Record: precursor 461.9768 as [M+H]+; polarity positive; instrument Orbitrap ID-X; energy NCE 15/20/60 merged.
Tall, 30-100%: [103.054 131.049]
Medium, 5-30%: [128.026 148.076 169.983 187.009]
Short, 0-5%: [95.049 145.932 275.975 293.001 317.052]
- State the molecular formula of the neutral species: C18H15Cl4N3OS
- Which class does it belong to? Cinnamic acid amides
- Putative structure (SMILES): O=C(C=Cc1ccccc1)NC(NC(=S)Nc1ccc(Cl)cc1)C(Cl)(Cl)Cl
